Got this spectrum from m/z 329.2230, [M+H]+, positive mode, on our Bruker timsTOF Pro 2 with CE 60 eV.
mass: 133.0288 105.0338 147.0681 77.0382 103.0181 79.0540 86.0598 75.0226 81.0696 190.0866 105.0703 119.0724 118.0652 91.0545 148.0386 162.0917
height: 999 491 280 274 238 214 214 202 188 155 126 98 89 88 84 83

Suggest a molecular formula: C20H28N2O2
Structure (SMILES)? C1CCCC1C1CCCN1C(=O)c1cccc(C(=O)N(C)CC)c1
